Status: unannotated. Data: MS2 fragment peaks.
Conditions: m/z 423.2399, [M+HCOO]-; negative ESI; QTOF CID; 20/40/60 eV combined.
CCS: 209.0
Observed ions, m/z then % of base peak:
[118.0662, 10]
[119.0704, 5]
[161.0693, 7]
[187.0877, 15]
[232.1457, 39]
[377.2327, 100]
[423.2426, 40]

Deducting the [M+HCOO]- adduct from the precursor gives 423.2399 - 44.9982 = 378.2417 Da.
31 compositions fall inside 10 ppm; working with C23H30N4O (-0.7 ppm; RDBE 11).
Going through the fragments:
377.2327 C23H29N4O-, loss of formic acid from the adduct (CH2O2)
232.1457 C13H18N3O-, loss of C11H13NO2
187.0877 C11H11N2O-, loss of C13H20N2O2
118.0662 C8H8N-, loss of C16H23N3O3
Fragment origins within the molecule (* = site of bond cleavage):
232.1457 *NC(=O)NC(CN1CCCC1)c1ccccc1
187.0877 *C(=O)NCC1NCCc2ccccc21
Solution: 1-[1-phenyl-2-(pyrrolidin-1-yl)ethyl]-3-[(1,2,3,4-tetrahydroisoquinolin-1-yl)methyl]urea (C23H30N4O), SMILES c1cccc2c1CCNC2CNC(=O)NC(CN1CCCC1)c1ccccc1.
